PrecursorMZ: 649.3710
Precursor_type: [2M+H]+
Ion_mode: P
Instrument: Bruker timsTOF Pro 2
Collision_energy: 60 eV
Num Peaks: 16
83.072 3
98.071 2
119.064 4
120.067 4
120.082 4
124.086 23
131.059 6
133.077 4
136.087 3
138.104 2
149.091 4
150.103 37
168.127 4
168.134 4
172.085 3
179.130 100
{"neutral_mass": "324.1811", "formula": "C16H20N8", "fragments": "179.130 C9H15N4+, 150.103 C8H12N3+, 124.086 C6H10N3+", "smiles": "c12nc(CC)nn1CC(NCc1nnnn1-c1ccccc1)CC2"}
